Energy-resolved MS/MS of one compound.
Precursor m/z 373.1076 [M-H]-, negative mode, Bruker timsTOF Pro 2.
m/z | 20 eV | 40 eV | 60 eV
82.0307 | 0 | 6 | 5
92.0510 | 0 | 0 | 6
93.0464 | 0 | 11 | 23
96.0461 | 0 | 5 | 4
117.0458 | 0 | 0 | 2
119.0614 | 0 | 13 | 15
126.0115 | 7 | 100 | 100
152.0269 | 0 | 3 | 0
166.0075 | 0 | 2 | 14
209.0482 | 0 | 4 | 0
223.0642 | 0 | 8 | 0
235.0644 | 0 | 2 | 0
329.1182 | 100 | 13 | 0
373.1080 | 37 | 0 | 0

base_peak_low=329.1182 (C17H18ClN4O-); base_peak_high=126.0115 (C6H5ClN-)
{"fragments": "329.1182 C17H18ClN4O-; 166.0075 C8H5ClNO-; 126.0115 C6H5ClN-; 119.0614 C7H7N2-; 93.0464 C5H5N2-", "formula": "C18H19ClN4O3", "smiles": "O=C(CN1CCN(c2cccc(C(=O)O)n2)CC1)Nc1ccc(Cl)cc1"}
